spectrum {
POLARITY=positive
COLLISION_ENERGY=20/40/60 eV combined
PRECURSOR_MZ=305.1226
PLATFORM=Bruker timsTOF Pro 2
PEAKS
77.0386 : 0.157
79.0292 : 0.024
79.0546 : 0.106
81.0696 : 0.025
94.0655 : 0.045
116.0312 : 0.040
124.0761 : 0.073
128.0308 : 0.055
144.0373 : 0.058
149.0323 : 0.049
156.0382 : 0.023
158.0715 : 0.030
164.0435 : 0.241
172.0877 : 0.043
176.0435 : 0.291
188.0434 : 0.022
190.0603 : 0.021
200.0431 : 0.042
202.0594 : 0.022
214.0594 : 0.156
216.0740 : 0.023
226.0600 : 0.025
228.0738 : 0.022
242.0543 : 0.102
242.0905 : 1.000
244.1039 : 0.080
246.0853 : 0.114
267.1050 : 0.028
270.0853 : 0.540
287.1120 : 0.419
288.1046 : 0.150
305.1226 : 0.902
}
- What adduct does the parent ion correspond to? [M+H]+
- Chemical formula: C12H15F3N4O2
- Exercise: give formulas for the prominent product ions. 287.1120 C12H14F3N4O+; 270.0853 C12H11F3N3O+; 242.0905 C11H11F3N3+; 176.0435 C6H5F3N3+; 164.0435 C5H5F3N3+
- Putative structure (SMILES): NC(=O)CC1(O)CCCN(c2ccc(C(F)(F)F)nn2)C1
